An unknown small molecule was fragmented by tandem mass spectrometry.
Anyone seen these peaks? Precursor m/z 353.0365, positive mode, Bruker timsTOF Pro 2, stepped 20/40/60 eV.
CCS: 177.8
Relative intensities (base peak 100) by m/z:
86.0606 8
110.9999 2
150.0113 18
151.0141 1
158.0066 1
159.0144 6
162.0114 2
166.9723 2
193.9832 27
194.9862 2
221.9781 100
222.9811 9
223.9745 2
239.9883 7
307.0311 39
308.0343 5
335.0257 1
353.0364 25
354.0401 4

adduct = [M+H]+
neutral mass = 352.0285
fragments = 307.0311 C14H12ClN2O2S+; 221.9781 C10H5ClNOS+; 193.9832 C9H5ClNS+; 86.0606 C4H8NO+
formula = C15H13ClN2O4S
rdbe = 10
groups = carboxylic acid, amide, benzene ring, morpholine, thiazole, aryl chloride
smiles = O=C(O)C1COCCN1C(=O)c1csc(-c2ccc(Cl)cc2)n1
